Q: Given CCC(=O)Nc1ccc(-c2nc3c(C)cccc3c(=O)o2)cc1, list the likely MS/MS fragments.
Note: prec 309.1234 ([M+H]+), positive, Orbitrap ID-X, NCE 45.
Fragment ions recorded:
104.0491 5 C7H6N+
120.0440 100 C7H6NO+
121.0280 12
134.0596 3 C8H8NO+
160.0389 76 C9H6NO2+
176.0703 47
253.0969 11 C15H13N2O2+
254.0813 2
309.1226 5 C18H17N2O3+
